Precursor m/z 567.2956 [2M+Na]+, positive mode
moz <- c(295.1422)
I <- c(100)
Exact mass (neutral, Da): 272.1525
Write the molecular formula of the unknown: C16H20N2O2
Instrument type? Bruker timsTOF Pro 2
CE: stepped 20/40/60 eV
Collision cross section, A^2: 231.7
